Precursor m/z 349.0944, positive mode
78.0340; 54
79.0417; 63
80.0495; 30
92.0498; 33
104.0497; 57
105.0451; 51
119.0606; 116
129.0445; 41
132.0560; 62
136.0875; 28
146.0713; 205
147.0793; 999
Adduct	[M+H]+
Neutral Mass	348.0868
Formula	C13H15F3N4O2S
Fragments	146.0713 C8H8N3+, 132.0560 C7H6N3+, 129.0445 C8H5N2+
Smiles	C=CCN(CC(F)(F)F)S(=O)(=O)c1cnc2c(c1)c(C)nn2C
Name	1,3-dimethyl-N-(prop-2-en-1-yl)-N-(2,2,2-trifluoroethyl)-1H-pyrazolo[3,4-b]pyridine-5-sulfonamide
Instrument	Bruker timsTOF Pro 2
Collision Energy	60 eV
Ccs	172.1
